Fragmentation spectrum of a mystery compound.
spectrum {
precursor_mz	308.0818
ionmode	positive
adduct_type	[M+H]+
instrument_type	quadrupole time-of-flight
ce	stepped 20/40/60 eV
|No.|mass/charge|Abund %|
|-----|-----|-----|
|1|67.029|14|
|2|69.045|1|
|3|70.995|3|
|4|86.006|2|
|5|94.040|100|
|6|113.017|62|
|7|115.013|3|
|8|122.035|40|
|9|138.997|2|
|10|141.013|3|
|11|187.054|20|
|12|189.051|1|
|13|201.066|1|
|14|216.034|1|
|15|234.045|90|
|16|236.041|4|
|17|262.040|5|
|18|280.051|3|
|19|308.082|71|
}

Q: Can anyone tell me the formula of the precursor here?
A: C12H14N5O3S+
Q: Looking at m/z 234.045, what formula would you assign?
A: C9H8N5OS+
Q: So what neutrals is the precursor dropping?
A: C3H6O2 (C3H6O2 (methyl acetate or propionic acid)) to 234.045
Q: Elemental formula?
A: C12H13N5O3S
Q: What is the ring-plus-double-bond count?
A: 9
Q: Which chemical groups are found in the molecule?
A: ester; amide; aniline nitrogen; thiazole
Q: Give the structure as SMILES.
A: CCOC(=O)Cc1csc(NC(=O)c2nccnc2N)n1
